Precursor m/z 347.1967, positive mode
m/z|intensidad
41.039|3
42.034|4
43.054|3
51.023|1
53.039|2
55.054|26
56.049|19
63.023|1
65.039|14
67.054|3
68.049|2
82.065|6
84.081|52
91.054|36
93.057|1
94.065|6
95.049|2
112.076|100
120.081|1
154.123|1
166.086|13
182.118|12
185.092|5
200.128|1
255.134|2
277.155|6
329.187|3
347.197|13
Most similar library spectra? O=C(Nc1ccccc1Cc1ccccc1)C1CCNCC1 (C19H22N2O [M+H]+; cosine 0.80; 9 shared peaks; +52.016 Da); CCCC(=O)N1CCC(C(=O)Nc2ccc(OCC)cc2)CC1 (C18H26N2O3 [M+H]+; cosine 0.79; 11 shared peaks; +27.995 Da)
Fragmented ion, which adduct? [M+H]+
Identify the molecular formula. C19H26N2O4
Indicative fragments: 91.054 = benzyl/tropylium, 84.081 = tetrahydropyridinium (piperidine type)
Which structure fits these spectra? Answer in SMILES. CC(C)C(=O)N1CCC(C(=O)N(CC(=O)O)Cc2ccccc2)CC1
Instrument: Orbitrap ID-X, MSn scans merged into one pseudo-MS2
Which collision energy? merged NCE 20/30/40/60
